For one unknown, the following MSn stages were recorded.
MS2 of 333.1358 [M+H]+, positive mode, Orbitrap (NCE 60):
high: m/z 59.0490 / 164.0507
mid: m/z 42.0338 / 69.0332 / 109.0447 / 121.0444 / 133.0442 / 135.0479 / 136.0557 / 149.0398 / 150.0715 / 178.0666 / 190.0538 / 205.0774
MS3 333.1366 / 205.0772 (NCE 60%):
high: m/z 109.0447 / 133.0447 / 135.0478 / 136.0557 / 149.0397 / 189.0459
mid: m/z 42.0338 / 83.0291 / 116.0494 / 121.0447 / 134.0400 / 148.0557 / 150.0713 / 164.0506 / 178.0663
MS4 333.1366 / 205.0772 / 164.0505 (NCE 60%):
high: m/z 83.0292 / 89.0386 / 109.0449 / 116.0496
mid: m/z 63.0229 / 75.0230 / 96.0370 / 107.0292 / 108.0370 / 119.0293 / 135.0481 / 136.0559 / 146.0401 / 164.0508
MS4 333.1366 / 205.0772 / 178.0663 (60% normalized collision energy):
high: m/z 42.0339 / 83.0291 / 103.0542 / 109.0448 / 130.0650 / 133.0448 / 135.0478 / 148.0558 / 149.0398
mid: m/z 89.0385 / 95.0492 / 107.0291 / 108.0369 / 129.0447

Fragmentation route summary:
C16H18FN4O3+, minus C5H8N2O2 gives C11H10FN2O+, minus C2H3N gives C9H7FNO+
C16H18FN4O3+, minus C5H8N2O2 gives C11H10FN2O+, minus CHN gives C10H9FNO+
FORMULA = C16H17FN4O3
SMILES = Cn1nccc1-c1cc(F)ccc1OCc1nc(C(C)OC)no1
